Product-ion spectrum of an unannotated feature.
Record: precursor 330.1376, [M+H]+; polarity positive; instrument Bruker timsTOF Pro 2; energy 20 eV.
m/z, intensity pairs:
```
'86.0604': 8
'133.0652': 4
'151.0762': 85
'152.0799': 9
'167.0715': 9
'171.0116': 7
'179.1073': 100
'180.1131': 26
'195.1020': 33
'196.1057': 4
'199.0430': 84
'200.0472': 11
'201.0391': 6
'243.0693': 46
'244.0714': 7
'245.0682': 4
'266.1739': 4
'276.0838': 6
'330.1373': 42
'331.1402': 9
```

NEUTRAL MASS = 329.1297
PRECURSOR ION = C15H24NO5S+
NEUTRAL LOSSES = C4H9NO (morpholine) to 243.0693
FORMULA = C15H23NO5S
SMILES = CCOc1cc(S(=O)(=O)N2CCOCC2)c(OCC)cc1C
